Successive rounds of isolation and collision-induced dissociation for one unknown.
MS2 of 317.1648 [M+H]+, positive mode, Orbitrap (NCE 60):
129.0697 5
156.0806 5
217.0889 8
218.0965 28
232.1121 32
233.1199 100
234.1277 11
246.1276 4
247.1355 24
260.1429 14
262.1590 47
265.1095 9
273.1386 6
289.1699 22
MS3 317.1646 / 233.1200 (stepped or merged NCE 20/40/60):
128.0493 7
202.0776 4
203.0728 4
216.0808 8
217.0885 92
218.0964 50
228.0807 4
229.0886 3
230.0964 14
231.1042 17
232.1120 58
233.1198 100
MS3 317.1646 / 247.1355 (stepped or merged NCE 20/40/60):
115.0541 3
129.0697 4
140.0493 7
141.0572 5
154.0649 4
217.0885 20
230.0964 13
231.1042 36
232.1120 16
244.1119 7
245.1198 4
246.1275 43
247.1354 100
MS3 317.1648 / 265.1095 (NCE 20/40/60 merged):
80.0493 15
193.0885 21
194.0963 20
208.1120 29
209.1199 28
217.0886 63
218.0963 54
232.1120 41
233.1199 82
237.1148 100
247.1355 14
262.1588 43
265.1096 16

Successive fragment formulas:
C21H21N2O+, minus C4H6NO gives C17H15N+
FORMULA	C21H20N2O
SMILES	Cc1ccc(-c2cc(C(=O)NC3CC3)c3ccccc3n2)c(C)c1
